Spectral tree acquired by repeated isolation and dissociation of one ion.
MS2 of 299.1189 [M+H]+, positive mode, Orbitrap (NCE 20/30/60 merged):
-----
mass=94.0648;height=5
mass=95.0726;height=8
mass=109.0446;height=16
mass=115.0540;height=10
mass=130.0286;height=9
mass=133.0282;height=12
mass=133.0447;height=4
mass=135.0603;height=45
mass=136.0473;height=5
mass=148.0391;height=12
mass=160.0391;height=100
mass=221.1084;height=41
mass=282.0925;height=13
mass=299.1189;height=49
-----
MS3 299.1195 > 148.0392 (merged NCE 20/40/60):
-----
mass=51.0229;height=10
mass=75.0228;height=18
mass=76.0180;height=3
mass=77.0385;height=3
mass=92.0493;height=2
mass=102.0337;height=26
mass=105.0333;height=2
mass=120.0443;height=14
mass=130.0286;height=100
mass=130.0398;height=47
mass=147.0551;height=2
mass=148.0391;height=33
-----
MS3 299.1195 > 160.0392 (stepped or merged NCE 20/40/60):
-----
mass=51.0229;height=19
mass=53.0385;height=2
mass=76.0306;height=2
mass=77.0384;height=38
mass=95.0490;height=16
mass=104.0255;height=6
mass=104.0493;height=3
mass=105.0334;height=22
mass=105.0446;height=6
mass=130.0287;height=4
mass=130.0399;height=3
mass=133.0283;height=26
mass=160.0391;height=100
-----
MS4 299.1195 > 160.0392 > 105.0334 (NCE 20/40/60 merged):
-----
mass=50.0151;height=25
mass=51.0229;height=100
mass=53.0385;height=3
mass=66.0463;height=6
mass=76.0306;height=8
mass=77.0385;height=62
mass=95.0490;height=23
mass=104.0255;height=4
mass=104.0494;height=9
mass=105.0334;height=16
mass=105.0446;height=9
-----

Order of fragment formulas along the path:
C17H16FN2O2+ -(C9H10FN)-> C8H6NO2+
C17H16FN2O2+ -(C8H10FN)-> C9H6NO2+ -(C2HNO)-> C7H5O+
1. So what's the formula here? C17H15FN2O2
2. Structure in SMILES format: NC(Cc1cccc(F)c1)CN1C(=O)c2ccccc2C1=O
